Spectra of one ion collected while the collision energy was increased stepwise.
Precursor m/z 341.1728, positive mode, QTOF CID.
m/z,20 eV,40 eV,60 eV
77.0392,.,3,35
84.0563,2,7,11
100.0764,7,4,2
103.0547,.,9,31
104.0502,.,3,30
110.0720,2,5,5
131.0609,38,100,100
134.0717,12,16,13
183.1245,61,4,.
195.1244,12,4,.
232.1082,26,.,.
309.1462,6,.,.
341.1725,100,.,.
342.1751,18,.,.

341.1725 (C17H21N6O2+) rules the low-energy spectrum, and 131.0609 (C8H7N2+) rules the high-energy one.
ADDUCT	[M+H]+
FRAGMENTS	232.1082 C12H14N3O2+; 195.1244 C9H15N4O+; 183.1245 C8H15N4O+; 134.0717 C7H8N3+; 131.0609 C8H7N2+; 84.0563 C3H6N3+; 77.0392 C6H5+
FORMULA	C17H20N6O2
SMILES	COC1CC(c2nc(C)n[nH]2)N(C(=O)Cn2ncc3ccccc32)C1
